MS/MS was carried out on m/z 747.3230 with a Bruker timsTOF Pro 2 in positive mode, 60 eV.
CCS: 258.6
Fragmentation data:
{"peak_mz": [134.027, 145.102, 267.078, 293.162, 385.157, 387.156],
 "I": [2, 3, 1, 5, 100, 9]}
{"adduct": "[2M+Na]+", "formula": "C19H26N2O3S", "fragments": "293.162 C17H22N2NaO+; 145.102 C11H13+", "name": "N-cyclopropyl-2-(1,1-dioxo-1lambda6,2-thiazolidin-2-yl)-N-[3-(2-methylphenyl)cyclobutyl]acetamide", "smiles": "C(C(=O)N(C1CC1)C1CC(c2ccccc2C)C1)N1CCCS1(=O)=O"}
